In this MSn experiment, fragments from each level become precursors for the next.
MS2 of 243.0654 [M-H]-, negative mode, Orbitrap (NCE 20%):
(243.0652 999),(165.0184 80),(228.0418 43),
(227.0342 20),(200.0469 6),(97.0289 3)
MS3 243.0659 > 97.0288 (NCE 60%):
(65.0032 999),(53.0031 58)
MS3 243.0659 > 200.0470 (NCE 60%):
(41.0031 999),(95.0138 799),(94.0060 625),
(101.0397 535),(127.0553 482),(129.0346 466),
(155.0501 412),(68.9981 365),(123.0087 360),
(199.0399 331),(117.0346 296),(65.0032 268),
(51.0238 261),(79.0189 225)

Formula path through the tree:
C14H11O4- -(C9H6O2)-> C5H5O2-
C14H11O4- -(C2H3O)-> C12H8O3-
1. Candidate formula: C14H12O4
2. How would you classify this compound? Benzenoids / Benzene and substituted derivatives
3. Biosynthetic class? Polyketides > Phloroglucinols
4. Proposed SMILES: Oc1cc(OC)cc(O)c1C(=O)c1ccccc1
5. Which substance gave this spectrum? Cotoin
